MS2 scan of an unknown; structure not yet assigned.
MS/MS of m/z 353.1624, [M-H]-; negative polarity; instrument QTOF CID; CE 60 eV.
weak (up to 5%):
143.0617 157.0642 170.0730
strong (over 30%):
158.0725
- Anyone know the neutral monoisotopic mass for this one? 354.1692
- Annotated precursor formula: C19H21N4O3-
- Exercise: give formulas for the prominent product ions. 158.0725 C9H8N3-
- Formula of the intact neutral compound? C19H22N4O3
- Translate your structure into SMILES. O=C(Nc1cc(-c2ccccc2)nn1C1CC1)C(=O)NC1CC(CO)C1
